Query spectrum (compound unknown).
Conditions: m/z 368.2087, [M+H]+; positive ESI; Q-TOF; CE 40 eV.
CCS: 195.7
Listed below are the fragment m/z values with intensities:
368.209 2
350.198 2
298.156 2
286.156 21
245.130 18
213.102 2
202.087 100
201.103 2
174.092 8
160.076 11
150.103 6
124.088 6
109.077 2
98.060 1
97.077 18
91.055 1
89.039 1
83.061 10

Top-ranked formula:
C20H25N5O2
Compound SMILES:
Cn1ccnc1C1CNCCN1C(=O)c1ccc(CN2CCCC2=O)cc1
Best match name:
1-({4-[2-(1-methyl-1H-imidazol-2-yl)piperazine-1-carbonyl]phenyl}methyl)pyrrolidin-2-one
